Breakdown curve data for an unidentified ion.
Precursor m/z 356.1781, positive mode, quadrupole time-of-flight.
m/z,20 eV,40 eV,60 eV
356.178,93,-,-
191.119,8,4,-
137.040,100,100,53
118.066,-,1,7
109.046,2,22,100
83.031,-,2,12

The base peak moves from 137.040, C8H6FO+, at the lowest energy to 109.046, C7H6F+, at the highest.
Which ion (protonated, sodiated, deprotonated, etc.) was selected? [M+H]+
Product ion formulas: 137.040 C8H6FO+, 109.046 C7H6F+
Which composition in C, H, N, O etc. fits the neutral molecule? C20H22FN3O2
Propose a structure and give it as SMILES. CCN1C(=O)CC(CNC(=O)c2ccc(F)cc2C)C1c1cccnc1
